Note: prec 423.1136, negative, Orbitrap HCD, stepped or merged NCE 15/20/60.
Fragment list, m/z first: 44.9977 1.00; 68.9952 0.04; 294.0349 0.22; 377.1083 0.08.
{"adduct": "[M+HCOO]-", "neutral_mass": "378.1167", "formula": "C17H16F6N2O", "class": "Quinolines and derivatives / 4-quinolinemethanols", "smiles": "OC(c1cc(C(F)(F)F)nc2c(C(F)(F)F)cccc12)C1CCCCN1", "name": "mefloquine"}
